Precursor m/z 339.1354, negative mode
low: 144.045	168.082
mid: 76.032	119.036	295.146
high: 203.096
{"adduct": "[M-H]-", "candidate_formulas": "C19H20N2O4 (+1.1 ppm), C16H27ClF2OS (-3.7 ppm), C14H26FO6P (-7.1 ppm), C15H26ClFO5 (-7.7 ppm); 62 CHNOPSFCl formulas within 10 ppm", "formula": "C19H20N2O4", "precursor_ion": "C19H19N2O4-", "neutral_losses": "CO2 (carbon dioxide) to 295.146", "groups": "carboxylic acid; amide; benzene ring; pyridine", "smiles": "c1(C(=O)N(Cc2ccncc2)CC2CCCO2)ccc(C(=O)O)cc1", "instrument": "Bruker timsTOF Pro 2", "collision_energy": "40 eV", "ccs": "193.7"}
